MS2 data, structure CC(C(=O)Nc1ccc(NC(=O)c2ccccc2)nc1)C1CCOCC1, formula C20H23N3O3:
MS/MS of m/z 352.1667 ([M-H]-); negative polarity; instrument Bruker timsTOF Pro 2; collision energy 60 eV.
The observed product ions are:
                 m/e    RelativeIntensity
            134.0365                  100
            107.0491                   47
            266.0922                   17
            212.0828                   15
            145.0411                   13
            211.0741                    8
            106.0416                    8
            184.0637                    6
Collision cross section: 197.7
